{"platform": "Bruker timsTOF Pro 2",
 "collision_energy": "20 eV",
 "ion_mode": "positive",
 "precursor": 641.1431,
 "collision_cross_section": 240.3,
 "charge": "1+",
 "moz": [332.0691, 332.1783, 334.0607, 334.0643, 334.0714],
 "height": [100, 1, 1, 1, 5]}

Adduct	[2M+Na]+
Neutral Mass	309.0783
Formula	C13H15N3O4S
